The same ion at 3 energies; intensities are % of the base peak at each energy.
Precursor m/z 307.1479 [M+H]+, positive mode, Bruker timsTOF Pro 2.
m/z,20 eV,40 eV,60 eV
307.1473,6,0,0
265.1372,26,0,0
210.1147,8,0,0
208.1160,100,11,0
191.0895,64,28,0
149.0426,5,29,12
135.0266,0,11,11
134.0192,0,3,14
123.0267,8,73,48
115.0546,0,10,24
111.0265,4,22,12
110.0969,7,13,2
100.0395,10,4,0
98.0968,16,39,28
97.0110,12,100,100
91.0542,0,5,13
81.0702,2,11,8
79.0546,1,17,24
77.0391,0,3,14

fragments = 265.1372 C14H21N2OS+; 208.1160 C12H18NS+; 191.0895 C12H15S+; 149.0426 C9H9S+; 135.0266 C8H7S+; 134.0192 C8H6S+; 123.0267 C7H7S+; 111.0265 C6H7S+
formula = C16H22N2O2S
smiles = C1(C=Cc2cccs2)CCCCCN1C(=O)CNC(C)=O
